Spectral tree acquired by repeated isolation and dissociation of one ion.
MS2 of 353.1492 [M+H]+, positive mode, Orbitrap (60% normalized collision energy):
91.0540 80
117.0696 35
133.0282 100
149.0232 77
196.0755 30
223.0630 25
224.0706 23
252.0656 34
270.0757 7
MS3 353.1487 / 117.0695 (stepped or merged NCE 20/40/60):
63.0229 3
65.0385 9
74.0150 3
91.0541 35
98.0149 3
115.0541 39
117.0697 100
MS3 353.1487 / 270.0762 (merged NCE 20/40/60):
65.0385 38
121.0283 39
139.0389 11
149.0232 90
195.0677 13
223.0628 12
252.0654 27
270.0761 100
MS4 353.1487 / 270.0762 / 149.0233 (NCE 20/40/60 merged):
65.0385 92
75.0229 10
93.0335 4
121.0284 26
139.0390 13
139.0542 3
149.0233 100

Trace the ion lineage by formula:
C20H21N2O4+, minus C5H9N gives C15H12NO4+, minus C7H7NO gives C8H5O3+
What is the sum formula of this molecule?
C20H20N2O4
Report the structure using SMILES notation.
c1c(NC(=O)c2cccc(C(=O)O)c2)cccc1C(=O)N1CCCCC1
